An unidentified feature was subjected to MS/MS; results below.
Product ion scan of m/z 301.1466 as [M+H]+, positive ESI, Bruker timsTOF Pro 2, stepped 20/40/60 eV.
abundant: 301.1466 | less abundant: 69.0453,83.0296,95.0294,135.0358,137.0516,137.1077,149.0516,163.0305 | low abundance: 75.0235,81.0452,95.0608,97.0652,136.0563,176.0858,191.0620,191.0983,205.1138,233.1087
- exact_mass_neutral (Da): 300.1386
- Formula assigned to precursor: C16H18FN4O+
- For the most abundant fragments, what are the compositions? 163.0305 C8H4FN2O+; 135.0358 C7H4FN2+; 69.0453 C3H5N2+
- Formula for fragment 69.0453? C3H5N2+
- Precursor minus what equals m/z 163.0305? C8H14N2
- Best-fit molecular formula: C16H17FN4O
- From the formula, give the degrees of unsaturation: 10
- Detected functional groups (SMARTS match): benzene ring; imidazole; aryl fluoride
- Structure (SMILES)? c1(C(CC(C)C)n2ccnc2)nc(-c2ccccc2F)no1
